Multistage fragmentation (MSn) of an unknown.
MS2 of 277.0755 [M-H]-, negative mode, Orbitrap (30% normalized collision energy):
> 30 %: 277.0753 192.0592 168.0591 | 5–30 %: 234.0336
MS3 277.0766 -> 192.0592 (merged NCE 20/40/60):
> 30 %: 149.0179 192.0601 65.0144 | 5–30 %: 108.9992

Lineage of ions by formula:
C12H13N4O2S- -(C3H3NO2)-> C9H10N3S-
Best-fit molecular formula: C12H14N4O2S
What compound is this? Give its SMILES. Cc1cc(C(=O)Nc2nc3c(s2)CN(C)CC3)on1
